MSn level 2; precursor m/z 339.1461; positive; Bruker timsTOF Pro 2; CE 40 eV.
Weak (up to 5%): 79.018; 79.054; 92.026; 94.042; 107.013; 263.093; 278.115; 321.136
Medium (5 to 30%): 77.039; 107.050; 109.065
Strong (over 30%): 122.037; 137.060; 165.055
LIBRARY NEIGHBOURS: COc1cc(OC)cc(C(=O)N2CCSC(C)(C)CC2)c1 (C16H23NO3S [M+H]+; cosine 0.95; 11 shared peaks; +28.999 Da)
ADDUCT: [M+H]+
NEUTRAL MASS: 338.1379
CANDIDATE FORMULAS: C16H23N2O4P (-2.1 ppm), C18H18N4O3 (+2.8 ppm), C10H22F4N4O2S (-3.4 ppm), C16H20F2N4S (+3.4 ppm), C14H24ClFN2O4 (-6.0 ppm); 53 CHNOPSFCl formulas within 10 ppm
FORMULA: C18H18N4O3
DIAGNOSTIC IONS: 77.039 = phenyl
SMILES: COc1cc(OC)cc(C(=O)Nc2ccccc2-c2nncn2C)c1
